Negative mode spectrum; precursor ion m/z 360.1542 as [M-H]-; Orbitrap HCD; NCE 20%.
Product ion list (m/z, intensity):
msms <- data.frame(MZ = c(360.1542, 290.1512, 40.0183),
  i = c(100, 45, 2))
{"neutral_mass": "361.1613", "formula": "C16H22F3N3O3", "fragments": "290.1512 C15H20N3O3-", "smiles": "FC(F)(F)C1(O)CCC(NC(=O)c2n[nH]c3c2CC(C)OC3C)CC1"}
